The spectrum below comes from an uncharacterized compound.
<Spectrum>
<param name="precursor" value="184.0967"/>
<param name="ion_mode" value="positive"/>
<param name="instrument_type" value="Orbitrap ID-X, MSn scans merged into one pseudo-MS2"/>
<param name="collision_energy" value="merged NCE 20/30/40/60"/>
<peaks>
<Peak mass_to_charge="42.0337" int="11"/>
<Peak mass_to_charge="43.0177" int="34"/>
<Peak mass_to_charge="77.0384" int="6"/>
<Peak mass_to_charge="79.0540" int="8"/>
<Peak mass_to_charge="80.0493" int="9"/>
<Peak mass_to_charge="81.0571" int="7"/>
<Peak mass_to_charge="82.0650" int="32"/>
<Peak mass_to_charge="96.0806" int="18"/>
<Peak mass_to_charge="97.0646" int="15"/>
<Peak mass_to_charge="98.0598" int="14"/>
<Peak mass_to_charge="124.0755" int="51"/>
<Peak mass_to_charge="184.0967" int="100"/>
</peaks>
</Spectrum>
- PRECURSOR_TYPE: [M+H]+
- Precursor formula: C9H14NO3+
- Assign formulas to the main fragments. 124.0755 C7H10NO+; 98.0598 C5H8NO+; 96.0806 C6H10N+; 82.0650 C5H8N+; 43.0177 C2H3O+
- Name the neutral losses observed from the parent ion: C2H4O2 (acetic acid) to 124.0755
- What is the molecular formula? C9H13NO3
- Groups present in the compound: carboxylic acid
- Suggested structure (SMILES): Cc1noc(C)c1C(C)CC(=O)O
